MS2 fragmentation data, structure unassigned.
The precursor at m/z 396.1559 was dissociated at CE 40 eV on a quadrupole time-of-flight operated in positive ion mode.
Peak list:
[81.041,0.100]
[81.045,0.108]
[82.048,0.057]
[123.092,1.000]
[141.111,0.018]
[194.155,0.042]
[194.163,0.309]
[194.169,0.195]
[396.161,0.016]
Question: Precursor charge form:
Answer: [M+Na]+
Question: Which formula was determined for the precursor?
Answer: C19H24ClN5NaO+
Question: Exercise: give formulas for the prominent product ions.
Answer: 123.092 C7H11N2+; 81.045 C4H5N2+
Question: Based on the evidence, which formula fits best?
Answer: C19H24ClN5O
Question: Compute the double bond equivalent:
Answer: 10
Question: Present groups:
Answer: tertiary amine; benzene ring; pyrazole; aryl chloride
Question: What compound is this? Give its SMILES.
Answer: CCCN(Cc1ccn(C(C)C)n1)Cc1nnc(-c2ccccc2Cl)o1
